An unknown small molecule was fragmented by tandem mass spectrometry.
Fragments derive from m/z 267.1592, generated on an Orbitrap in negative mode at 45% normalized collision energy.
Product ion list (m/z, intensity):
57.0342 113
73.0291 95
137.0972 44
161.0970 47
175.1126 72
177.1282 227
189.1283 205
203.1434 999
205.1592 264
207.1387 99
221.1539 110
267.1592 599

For [M-H]- the neutral molecule weighs 267.1592 + 1.0073 = 268.1665.
Exam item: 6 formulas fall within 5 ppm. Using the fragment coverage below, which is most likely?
C9H25N4O3P +0.2 ppm, 98%
C8H21FN6O3 +2.1 ppm, 44%
C15H24O4 -3.7 ppm, 100%
Best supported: C15H24O4, mass error -3.7 ppm, RDBE 4.
Sub-formulas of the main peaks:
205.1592 C14H21O-, loss of CH2O3
203.1434 C14H19O-, loss of CH4O3
189.1283 C13H17O-, loss of C2H6O3
177.1282 C12H17O-, loss of C3H6O3
57.0342 C3H5O-, loss of C12H18O3
Annotated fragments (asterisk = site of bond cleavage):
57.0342 *CCC(*)O
Identified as 3alpha-hydroxyilicic acid (C15H24O4); SMILES: C=C(C(=O)O)C1CCC2(C)CCC(O)C(C)(O)C2C1
NP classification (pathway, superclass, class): Terpenoids; Sesquiterpenoids
Q: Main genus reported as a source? Dittrichia
